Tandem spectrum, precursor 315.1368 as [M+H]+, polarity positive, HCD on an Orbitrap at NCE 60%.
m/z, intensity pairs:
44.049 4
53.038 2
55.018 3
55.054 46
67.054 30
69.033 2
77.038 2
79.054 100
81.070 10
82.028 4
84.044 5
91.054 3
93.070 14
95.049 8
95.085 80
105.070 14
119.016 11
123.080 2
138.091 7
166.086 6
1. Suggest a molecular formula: C14H22N2O4S
2. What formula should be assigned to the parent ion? C14H23N2O4S+
3. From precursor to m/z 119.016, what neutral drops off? C10H16N2O2
4. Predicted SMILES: CN(C(=O)N1CC2C3CCC(O3)C2C1)C1CCS(=O)(=O)C1
